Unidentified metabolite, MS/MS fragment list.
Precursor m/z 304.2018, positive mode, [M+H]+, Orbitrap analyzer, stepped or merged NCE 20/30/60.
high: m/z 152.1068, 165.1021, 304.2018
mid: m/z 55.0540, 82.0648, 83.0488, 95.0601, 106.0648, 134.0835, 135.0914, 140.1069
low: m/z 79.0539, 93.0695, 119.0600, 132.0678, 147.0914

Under [M+H]+, neutral M equals 304.2018 - 1.0073 = 303.1945 Da.
Mass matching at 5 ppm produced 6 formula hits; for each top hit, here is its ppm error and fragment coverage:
C17H25N3O2 -0.5 ppm, 100%
C12H26ClN7 +2.3 ppm, 49%
C14H26FN3O3 -4.3 ppm, 50%
C10H22FN9O +4.6 ppm, 97%
The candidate C17H25N3O2 wins on explained fragment intensity; error -0.5 ppm, RDBE 7.
The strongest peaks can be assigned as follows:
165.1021 C9H13N2O+, loss of C8H13NO
152.1068 C9H14NO+, loss of C8H12N2O
140.1069 C8H14NO+, loss of C9H12N2O
135.0914 C8H11N2+, loss of C9H15NO2
134.0835 C8H10N2+, loss of C9H16NO2
95.0601 C5H7N2+, loss of C12H19NO2
82.0648 C5H8N+, loss of C12H18N2O2
Candidate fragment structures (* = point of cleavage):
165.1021 *CC1CCOC1c1ccnn1C
152.1068 *CN1CC2CC3CC2C1C3O
140.1069 *N1CC2CC3CC2C1C3O
95.0601 *C(*)c1ccnn1C
Annotation: c1(C2OCCC2CN2CC3CC4CC3C2C4O)ccnn1C, C17H25N3O2
